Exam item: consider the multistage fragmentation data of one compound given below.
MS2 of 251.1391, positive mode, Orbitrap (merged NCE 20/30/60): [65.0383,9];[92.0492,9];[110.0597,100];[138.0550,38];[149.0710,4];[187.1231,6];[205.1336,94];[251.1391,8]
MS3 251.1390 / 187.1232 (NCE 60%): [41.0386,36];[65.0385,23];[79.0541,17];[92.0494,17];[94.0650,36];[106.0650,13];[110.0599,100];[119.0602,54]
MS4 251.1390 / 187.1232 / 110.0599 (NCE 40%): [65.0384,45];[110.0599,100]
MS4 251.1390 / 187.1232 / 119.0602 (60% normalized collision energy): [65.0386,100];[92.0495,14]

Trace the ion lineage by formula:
C13H19N2O3+, minus CH4O3 gives C12H15N2+, minus C5H8 gives C7H7N2+
{"adduct": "[M+H]+", "formula": "C13H18N2O3", "smiles": "Cc1cccnc1C(=O)NC(CC(C)C)C(=O)O"}
